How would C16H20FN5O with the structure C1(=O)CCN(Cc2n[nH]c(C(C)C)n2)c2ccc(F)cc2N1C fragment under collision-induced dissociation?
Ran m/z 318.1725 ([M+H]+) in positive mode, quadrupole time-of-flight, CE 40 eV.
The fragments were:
| m/z | rel. int. | ion |
|---|---|---|
| 300.161 | 9 | C16H19FN5+ |
| 274.146 | 4 | C14H17FN5+ |
| 207.093 | 8 | C11H12FN2O+ |
| 195.093 | 2 | C10H12FN2O+ |
| 194.086 | 3 |  |
| 177.083 | 16 | C10H10FN2+ |
| 165.083 | 100 | C9H10FN2+ |
| 153.082 | 14 | C8H10FN2+ |
| 151.067 | 68 | C8H8FN2+ |
| 150.059 | 3 | C8H7FN2+ |
| 140.074 | 2 | C7H9FN2+ |
| 139.067 | 3 | C7H8FN2+ |
| 126.103 | 4 | C6H12N3+ |
| 124.087 | 10 | C6H10N3+ |
| 124.056 | 3 | C7H7FN+ |
| 112.087 | 2 | C5H10N3+ |
Collision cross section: 170.2
